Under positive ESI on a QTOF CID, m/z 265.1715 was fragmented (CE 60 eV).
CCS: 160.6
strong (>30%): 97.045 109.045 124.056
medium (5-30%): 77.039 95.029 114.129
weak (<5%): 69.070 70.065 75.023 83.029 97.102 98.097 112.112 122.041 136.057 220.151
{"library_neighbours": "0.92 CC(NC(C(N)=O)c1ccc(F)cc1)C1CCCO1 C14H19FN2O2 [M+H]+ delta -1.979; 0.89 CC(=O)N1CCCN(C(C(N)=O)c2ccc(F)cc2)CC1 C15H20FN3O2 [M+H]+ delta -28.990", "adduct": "[M+H]+", "formula": "C15H21FN2O", "rdbe": "6", "groups": "amide, tertiary amine, benzene ring, piperidine, aryl fluoride", "smiles": "CC1CC(C)CN(C(C(N)=O)c2ccc(F)cc2)C1"}
